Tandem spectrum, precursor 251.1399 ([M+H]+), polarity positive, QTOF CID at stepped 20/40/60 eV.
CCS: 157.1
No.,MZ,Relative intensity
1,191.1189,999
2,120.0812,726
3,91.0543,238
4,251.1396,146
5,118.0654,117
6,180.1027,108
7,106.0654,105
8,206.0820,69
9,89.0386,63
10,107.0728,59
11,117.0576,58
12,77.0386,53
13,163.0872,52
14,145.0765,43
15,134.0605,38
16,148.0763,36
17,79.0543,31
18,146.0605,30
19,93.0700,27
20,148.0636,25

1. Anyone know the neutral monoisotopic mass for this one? 250.1317
2. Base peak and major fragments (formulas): 191.1189 C11H15N2O+, 120.0812 C8H10N+, 91.0543 C7H7+
3. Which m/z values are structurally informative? 77.0386 = phenyl
4. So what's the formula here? C13H18N2O3
5. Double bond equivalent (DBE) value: 6
6. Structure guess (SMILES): CCNC(=O)c1ccc(C)c(NCC(=O)OC)c1
